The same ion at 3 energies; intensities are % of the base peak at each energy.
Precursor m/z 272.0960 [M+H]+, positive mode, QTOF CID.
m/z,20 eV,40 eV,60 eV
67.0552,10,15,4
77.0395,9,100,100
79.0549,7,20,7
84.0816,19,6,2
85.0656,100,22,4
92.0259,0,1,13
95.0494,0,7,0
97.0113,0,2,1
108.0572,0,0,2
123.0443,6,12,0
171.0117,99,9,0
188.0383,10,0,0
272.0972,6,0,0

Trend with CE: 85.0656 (C5H9O+) dominant early, 77.0395 (C6H5+) dominant late.
{"fragments": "188.0383 C7H10NO3S+; 171.0117 C7H7O3S+; 92.0259 C6H4O+; 85.0656 C5H9O+; 84.0816 C5H10N+; 79.0549 C6H7+; 77.0395 C6H5+; 67.0552 C5H7+", "formula": "C12H17NO4S", "smiles": "COc1ccccc1S(=O)(=O)NC1CCCOC1"}
